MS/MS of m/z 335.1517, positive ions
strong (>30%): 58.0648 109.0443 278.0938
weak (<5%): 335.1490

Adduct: [M+H]+. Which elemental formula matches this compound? C16H19FN4O3. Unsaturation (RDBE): 9. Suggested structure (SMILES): c1(C(C)(C)N)nc(C(=O)NCc2ccc(F)cc2)c(O)c(=O)n1C. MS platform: Orbitrap ID-X. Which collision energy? 20% (normalized).
